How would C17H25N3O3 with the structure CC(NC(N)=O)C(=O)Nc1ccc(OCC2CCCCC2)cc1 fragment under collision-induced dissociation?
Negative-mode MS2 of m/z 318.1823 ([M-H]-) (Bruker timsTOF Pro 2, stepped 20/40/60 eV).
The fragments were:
LARGE	134.024 [C7H4NO2-]; 275.176 [C16H23N2O2-]
MEDIUM	107.037 [C6H5NO-]; 178.073 [C9H10N2O2-]; 178.078
CCS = 203.4
